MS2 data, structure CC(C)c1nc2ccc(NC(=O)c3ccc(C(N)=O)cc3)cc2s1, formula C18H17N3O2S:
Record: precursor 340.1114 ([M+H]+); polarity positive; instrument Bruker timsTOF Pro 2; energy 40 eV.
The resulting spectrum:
s [30-100%]: 148.040 [C8H6NO2+]	177.049 [C9H9N2S+]	280.067 [C16H12N2OS+]	281.042 [C15H9N2O2S+]	323.086 [C18H15N2O2S+]	324.083 [C17H14N3O2S+]	325.089 [C17H15N3O2S+]	340.112 [C18H18N3O2S+]
Ion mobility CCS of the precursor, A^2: 191.1
